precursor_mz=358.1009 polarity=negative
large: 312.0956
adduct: [M+HCOO]-
candidate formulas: C17H13F2N3O (+0.1 ppm), C12H19N5OS2 (-1.3 ppm), C7H11F4N9O (+1.4 ppm), C12H25ClNO2PS (-1.7 ppm), C10H20ClN3O6 (-4.4 ppm); 23 CHNOPSFCl formulas within 5 ppm
formula: C17H13F2N3O
precursor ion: C18H14F2N3O3-
smiles: O=C(NCc1ccc(-n2ccnc2)cc1)c1ccc(F)c(F)c1
name: 3,4-DIFLUORO-N-{[4-(1H-IMIDAZOL-1-YL)PHENYL]METHYL}BENZAMIDE
instrument: Orbitrap ID-X
collision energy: NCE 20
